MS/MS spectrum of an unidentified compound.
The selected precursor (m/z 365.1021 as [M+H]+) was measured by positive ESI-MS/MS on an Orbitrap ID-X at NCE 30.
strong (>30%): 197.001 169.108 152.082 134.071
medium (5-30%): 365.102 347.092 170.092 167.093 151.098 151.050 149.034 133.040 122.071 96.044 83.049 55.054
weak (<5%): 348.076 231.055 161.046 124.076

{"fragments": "197.001 C7H5N2O3S+, 169.108 C7H13N4O+, 152.082 C7H10N3O+, 151.098 C7H11N4+, 134.071 C7H8N3+", "formula": "C14H16N6O4S", "smiles": "O=c1[nH]c2ccc(S(=O)(=O)NCc3nc(C4CCCO4)n[nH]3)cc2[nH]1"}
